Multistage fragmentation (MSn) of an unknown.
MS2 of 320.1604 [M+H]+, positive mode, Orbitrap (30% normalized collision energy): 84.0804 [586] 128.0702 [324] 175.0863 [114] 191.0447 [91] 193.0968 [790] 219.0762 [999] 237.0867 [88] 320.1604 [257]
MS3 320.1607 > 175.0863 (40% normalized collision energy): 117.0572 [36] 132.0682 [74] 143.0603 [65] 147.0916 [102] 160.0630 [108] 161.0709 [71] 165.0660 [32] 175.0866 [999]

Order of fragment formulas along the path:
C16H22N3O4+ -(C6H11NO3)-> C10H11N2O+
formula: C16H21N3O4
smiles: N1(C(=O)N2CCCC(O)C2)CCCc2cc(C(=O)OC)cnc21
